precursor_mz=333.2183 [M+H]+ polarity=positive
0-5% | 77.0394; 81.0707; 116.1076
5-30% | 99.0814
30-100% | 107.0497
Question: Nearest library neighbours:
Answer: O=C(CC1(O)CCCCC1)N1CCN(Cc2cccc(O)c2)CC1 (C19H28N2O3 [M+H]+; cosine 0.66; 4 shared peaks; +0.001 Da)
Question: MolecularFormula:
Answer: C19H28N2O3
Question: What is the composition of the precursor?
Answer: C19H29N2O3+
Question: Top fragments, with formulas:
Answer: 116.1076 C6H14NO+, 107.0497 C7H7O+, 99.0814 C6H11O+, 77.0394 C6H5+
Question: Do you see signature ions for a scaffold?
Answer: 107.0497 = hydroxybenzyl, 77.0394 = phenyl
Question: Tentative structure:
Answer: CC(NC(=O)NCc1ccc(OC2CCCC2)cc1)C1CCOC1
Question: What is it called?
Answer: 1-{[4-(cyclopentyloxy)phenyl]methyl}-3-[1-(oxolan-3-yl)ethyl]urea
Question: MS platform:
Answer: Bruker timsTOF Pro 2
Question: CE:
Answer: 40 eV
Question: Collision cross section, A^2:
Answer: 185.5
